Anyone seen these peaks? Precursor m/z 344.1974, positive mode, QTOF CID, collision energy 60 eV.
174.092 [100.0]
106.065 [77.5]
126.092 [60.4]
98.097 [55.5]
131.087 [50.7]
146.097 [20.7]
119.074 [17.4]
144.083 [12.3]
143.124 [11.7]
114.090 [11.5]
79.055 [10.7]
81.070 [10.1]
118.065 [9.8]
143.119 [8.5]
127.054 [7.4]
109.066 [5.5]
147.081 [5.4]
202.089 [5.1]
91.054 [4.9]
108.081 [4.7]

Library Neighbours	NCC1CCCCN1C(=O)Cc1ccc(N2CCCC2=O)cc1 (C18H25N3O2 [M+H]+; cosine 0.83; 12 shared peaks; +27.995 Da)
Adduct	[M+H]+
Formula	C19H25N3O3
Precursor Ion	C19H26N3O3+
Smiles	CC1CCC(C(N)=O)CN1C(=O)Cc1ccc(N2CCCC2=O)cc1
Name	6-methyl-1-{2-[4-(2-oxopyrrolidin-1-yl)phenyl]acetyl}piperidine-3-carboxamide
